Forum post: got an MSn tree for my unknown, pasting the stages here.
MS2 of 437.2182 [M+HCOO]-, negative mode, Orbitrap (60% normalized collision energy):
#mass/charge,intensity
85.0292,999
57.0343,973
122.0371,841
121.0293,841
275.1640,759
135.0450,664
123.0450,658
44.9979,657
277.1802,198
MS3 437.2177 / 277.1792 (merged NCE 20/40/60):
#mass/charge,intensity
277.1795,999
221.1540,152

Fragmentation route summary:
C23H33O8-, minus C6H8O5 gives C17H25O3-
Q: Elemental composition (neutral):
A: C22H32O6
Q: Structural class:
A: Oxepanes
Q: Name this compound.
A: Epoxyphomalin C
Q: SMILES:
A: C=C1C(O)C(O)C2(CC3C(C)=CCC4C(C)(C(=O)O)CCCC34C)OC2C1O
